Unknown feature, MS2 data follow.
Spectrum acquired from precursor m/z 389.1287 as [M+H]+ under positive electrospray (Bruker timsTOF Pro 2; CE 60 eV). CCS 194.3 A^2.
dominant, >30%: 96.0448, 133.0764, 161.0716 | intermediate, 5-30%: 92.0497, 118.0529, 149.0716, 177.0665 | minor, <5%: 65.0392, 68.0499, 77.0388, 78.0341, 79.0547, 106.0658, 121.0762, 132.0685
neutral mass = 388.1205
precursor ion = C18H21N4O4S+
fragments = 161.0716 C9H9N2O+, 133.0764 C8H9N2+, 96.0448 C5H6NO+
formula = C18H20N4O4S
rdbe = 11
groups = sulfonamide; benzene ring; pyridine; pyrrolidine; imidazole
smiles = n1(C)c(=O)n(C)c2ccc(S(=O)(=O)N3CCC(Oc4cccnc4)C3)cc21
name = 1,3-dimethyl-5-{[3-(pyridin-3-yloxy)pyrrolidin-1-yl]sulfonyl}-2,3-dihydro-1H-1,3-benzodiazol-2-one
